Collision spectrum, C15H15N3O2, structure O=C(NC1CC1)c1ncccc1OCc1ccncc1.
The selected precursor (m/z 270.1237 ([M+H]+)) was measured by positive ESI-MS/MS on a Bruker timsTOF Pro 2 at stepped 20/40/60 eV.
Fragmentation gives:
92.050 226 C6H6N+
93.058 999 C6H7N+
106.066 30
108.045 30 C6H6NO+
130.066 96
149.109 86 C9H13N2+
150.043 46 C7H6N2O2+
156.069 122 C10H8N2+
157.077 266 C10H9N2+
161.072 95 C9H9N2O+
184.064 31 C11H8N2O+
185.072 295 C11H9N2O+
187.088 187 C11H11N2O+
213.067 680 C12H9N2O2+
231.077 32
270.124 493 C15H16N3O2+
CCS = 165.9
